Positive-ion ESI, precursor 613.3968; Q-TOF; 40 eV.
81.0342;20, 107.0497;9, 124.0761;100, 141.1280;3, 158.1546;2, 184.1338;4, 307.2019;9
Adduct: [2M+H]+
Formula: C17H26N2O3
Smiles: CC(C)(CNC(=O)NC1CC1c1ccco1)C1CCOCC1
